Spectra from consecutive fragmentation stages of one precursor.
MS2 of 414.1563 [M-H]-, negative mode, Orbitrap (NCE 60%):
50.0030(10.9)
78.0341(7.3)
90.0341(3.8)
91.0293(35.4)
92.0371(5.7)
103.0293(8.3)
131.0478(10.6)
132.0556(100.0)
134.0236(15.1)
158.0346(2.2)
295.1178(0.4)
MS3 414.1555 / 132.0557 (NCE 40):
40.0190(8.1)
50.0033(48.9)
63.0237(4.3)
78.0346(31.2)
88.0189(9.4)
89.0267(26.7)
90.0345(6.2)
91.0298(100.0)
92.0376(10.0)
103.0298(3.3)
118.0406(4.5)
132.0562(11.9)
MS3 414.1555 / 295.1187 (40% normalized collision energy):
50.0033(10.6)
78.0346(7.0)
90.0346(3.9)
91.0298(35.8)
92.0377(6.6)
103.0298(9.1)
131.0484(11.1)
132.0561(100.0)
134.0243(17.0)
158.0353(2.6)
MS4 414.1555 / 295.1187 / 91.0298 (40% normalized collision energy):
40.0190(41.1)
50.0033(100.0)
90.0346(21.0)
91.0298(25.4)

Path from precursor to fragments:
C23H20N5O3-, minus C16H14N2O3 gives C7H6N3-
C23H20N5O3-, minus C7H5NO gives C16H15N4O2-
formula: C23H21N5O3
smiles: CCOc1ccc(NC(=O)Cc2nnc3ccc(C(=O)Nc4ccccc4)cn23)cc1
name: 3-{[(4-ETHOXYPHENYL)CARBAMOYL]METHYL}-N-PHENYL-[1,2,4]TRIAZOLO[4,3-A]PYRIDINE-6-CARBOXAMIDE
